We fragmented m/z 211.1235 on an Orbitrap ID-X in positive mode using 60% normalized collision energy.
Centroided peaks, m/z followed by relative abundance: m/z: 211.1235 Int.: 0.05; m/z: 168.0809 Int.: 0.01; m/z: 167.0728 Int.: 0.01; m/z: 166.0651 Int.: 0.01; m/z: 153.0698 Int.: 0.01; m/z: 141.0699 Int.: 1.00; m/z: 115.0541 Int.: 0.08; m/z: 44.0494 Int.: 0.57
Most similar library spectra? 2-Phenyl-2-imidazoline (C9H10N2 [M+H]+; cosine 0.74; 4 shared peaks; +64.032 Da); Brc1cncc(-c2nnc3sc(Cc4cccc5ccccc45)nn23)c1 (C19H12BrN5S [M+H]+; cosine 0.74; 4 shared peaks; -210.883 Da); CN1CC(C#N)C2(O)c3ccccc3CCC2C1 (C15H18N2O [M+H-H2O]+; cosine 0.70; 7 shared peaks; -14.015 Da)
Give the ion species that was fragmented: [M+H]+
Formulas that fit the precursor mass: C14H14N2 (+2.5 ppm), C11H15FN2O (-2.9 ppm)
Chemical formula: C14H14N2
What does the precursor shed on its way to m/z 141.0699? C3H6N2
Q: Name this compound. naphazoline
Proposed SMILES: c1ccc2c(CC3=NCCN3)cccc2c1
